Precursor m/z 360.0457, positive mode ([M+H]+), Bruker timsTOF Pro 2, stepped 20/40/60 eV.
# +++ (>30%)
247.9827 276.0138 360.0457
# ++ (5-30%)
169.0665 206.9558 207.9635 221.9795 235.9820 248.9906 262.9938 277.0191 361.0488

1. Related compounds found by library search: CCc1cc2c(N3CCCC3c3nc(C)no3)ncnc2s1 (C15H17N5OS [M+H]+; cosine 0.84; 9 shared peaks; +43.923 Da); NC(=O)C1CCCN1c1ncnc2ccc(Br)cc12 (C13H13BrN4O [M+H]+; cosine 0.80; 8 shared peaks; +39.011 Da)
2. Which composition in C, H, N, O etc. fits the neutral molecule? C15H14BrN5O
3. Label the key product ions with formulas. 276.0138 C12H11BrN3+, 247.9827 C10H7BrN3+, 235.9820 C9H7BrN3+, 207.9635 C8H5BrN2+, 206.9558 C8H4BrN2+
4. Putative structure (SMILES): Cc1noc(C2CCCN2c2ncnc3ccc(Br)cc23)n1
